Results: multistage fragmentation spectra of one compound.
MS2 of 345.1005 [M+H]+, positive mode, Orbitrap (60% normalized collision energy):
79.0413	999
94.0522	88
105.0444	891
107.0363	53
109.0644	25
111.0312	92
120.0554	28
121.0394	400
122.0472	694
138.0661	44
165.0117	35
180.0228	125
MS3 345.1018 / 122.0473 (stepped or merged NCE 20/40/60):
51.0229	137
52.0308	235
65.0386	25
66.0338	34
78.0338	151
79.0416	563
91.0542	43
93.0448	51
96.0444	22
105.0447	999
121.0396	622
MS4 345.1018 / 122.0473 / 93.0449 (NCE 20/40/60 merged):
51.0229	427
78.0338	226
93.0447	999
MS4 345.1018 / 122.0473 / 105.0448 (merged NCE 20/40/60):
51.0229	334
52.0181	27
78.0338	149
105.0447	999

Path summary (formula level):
C16H17N4O3S+, minus C10H11N2O2S gives C6H6N2O+, minus CHO gives C5H5N2+
C16H17N4O3S+, minus C10H11N2O2S gives C6H6N2O+, minus HO gives C6H5N2+
formula	C16H16N4O3S
smiles	Cc1cccc(OCC(=O)NC(=S)NNC(=O)c2ccncc2)c1
